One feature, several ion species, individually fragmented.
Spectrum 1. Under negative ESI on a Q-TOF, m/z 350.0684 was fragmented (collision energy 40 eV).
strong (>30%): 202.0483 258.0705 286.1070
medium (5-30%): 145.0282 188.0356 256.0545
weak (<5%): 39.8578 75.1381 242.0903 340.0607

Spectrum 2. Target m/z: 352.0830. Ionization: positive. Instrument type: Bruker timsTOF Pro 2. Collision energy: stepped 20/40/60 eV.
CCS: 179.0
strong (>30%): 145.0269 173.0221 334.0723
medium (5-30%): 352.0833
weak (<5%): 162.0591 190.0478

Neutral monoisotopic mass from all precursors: 351.0757 from 350.0684 as [M-H]-, 351.0757 from 352.0830 as [M+H]+.
1. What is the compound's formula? C14H16F3NO4S
2. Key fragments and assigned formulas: from the [M+H]+ precursor, 334.0723 C14H15F3NO3S+, 190.0478 C8H7F3NO+, 145.0269 C7H4F3+
3. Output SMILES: O=C(NCC1(O)CCS(=O)(=O)CC1)c1cccc(C(F)(F)F)c1
